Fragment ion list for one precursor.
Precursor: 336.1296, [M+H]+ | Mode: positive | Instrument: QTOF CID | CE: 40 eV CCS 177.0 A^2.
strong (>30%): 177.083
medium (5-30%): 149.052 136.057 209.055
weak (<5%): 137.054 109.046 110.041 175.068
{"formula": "C15H18FN5OS", "groups": "methoxy, thioether, benzene ring, imidazole, aryl fluoride", "smiles": "CCn1c(CSc2nncn2CCOC)nc2cc(F)ccc21", "name": "1-ethyl-5-fluoro-2-({[4-(2-methoxyethyl)-4H-1,2,4-triazol-3-yl]sulfanyl}methyl)-1H-1,3-benzodiazole"}
